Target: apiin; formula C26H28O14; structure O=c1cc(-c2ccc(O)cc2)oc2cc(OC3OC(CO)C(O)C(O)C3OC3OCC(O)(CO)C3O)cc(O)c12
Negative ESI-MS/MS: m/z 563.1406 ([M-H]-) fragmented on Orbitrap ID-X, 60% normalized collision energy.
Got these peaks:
strong (>30%): 269.044 [C15H9O5-]
medium (5-30%): 268.036 [C15H8O5-]
weak (<5%): 117.034 [C8H5O-] 270.047
